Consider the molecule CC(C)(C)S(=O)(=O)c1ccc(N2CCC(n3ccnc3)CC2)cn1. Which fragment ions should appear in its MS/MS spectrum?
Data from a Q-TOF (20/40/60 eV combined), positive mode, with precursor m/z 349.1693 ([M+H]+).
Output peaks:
[161.1079,1.00] = C10H13N2+
[349.1696,0.87] = C17H25N4O2S+
[275.0963,0.37] = C13H15N4OS+
[133.0765,0.22] = C8H9N2+
[107.0607,0.20] = C6H7N2+
[281.1320,0.14] = C14H21N2O2S+
[105.0451,0.09] = C6H5N2+
[229.1454,0.09] = C13H17N4+
